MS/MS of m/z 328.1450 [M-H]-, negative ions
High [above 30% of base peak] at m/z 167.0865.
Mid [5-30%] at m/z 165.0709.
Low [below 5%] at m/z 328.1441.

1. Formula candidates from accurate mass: C14H29Cl2NO3 (-0.5 ppm), C21H19N3O (-1.6 ppm), C12H27NO7S (+4.4 ppm); 19 CHNOPSFCl formulas within 5 ppm
2. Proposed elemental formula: C21H19N3O
3. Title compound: 2,2-diphenyl-N'-[1-(2-pyridinyl)ethylidene]acetohydrazide
4. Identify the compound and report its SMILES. CC(=NNC(=O)C(c1ccccc1)c1ccccc1)c1ccccn1
5. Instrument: Orbitrap ID-X, MSn scans merged into one pseudo-MS2
6. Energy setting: stepped or merged NCE 20/30/40/60
